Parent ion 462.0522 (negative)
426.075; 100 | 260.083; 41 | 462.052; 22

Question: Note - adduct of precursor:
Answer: [M+Cl]-
Question: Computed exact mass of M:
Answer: 427.0824
Question: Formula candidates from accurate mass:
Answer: C21H18FN3O2S2 (+0.8 ppm), C11H16F2N7O7P (+2.6 ppm), C15H15ClFN7O5 (+4.9 ppm); 127 CHNOPSFCl formulas within 5 ppm
Question: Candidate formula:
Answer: C21H18FN3O2S2
Question: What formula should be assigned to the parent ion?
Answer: C21H18ClFN3O2S2-
Question: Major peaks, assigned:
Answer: 426.075 C21H17FN3O2S2-
Question: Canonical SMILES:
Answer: Cn1nc(-c2ccc(F)cc2)cc1C(=O)NCC(O)c1ccc(-c2cccs2)s1
Question: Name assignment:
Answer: N-(2-{[2,2'-bithiophene]-5-yl}-2-hydroxyethyl)-3-(4-fluorophenyl)-1-methyl-1H-pyrazole-5-carboxamide
Question: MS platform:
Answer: Orbitrap ID-X
Question: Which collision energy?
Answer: NCE 15%
